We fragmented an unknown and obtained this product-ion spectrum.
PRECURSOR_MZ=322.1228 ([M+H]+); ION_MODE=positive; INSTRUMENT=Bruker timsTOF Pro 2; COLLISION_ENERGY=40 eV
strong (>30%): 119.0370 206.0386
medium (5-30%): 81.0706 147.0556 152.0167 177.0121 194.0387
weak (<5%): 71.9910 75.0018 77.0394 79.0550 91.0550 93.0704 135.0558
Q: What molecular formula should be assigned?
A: C15H19N3O3S
Q: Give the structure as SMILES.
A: Oc1ccc(-c2nnc(NCCC3(O)CCOCC3)s2)cc1
